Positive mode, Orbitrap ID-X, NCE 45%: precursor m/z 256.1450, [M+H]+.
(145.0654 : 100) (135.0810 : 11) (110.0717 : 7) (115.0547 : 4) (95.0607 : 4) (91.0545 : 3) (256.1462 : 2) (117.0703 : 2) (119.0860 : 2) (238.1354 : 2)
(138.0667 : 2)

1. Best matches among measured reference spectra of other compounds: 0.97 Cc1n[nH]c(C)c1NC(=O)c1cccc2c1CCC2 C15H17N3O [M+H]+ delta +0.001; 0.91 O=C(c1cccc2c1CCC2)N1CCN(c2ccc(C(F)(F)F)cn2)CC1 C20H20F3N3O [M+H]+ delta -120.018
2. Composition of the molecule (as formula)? C15H17N3O
3. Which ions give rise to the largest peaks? 145.0654 C10H9O+; 115.0547 C9H7+; 110.0717 C5H8N3+
4. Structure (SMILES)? Cc1n[nH]c(C)c1NC(=O)c1ccc2c(c1)CCC2
